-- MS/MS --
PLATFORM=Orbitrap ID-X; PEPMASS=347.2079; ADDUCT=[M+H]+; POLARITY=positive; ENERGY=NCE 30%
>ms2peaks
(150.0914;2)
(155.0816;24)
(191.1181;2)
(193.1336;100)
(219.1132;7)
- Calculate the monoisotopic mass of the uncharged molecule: 346.2005
- Possible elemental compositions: C18H26N4O3 (+0.4 ppm), C13H27ClN8O (+2.9 ppm), C12H27N8O2P (+3.4 ppm); 17 CHNOPSFCl formulas within 5 ppm
- what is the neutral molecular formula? C18H26N4O3
- Main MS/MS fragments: 219.1132 C12H15N2O2+; 193.1336 C11H17N2O+; 155.0816 C7H11N2O2+
- The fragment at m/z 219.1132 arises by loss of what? C6H12N2O
- Any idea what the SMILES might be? COc1ccccc1N1CCN(C(=O)NC2CCCCNC2=O)CC1
